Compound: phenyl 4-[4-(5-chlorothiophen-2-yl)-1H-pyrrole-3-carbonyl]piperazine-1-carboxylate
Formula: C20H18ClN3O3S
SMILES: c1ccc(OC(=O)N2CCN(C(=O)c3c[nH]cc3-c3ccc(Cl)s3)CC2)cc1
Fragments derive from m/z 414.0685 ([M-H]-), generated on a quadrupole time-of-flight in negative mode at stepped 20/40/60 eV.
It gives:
dominant (over 30%): 171.9864 [C9H2NOS-]; 414.0692 [C20H17ClN3O3S-]. intermediate (5 to 30%): 116.9807; 143.9916 [C8H2NS-]; 378.0931 [C20H16N3O3S-]. minor (up to 5%): 93.0348 [C6H5O-]; 174.0021 [C9H4NOS-].
Ion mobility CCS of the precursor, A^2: 202.3
